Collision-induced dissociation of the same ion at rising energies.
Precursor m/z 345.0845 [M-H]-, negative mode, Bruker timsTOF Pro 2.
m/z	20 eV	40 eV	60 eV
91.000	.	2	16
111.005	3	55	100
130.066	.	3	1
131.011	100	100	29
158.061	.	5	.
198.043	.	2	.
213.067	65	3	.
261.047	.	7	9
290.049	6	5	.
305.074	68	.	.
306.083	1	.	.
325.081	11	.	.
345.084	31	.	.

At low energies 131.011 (C6H2F3-) dominates the spectrum; 111.005 (C6HF2-) does so at high energies.
Question: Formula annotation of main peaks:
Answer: 325.081 C18H11F2N2O2-, 305.074 C18H10FN2O2-, 213.067 C12H9N2O2-, 131.011 C6H2F3-, 111.005 C6HF2-
Question: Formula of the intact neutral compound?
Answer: C18H13F3N2O2
Question: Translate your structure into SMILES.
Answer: Cn1c(=O)c(CNC(=O)c2ccc(F)c(F)c2F)cc2ccccc21
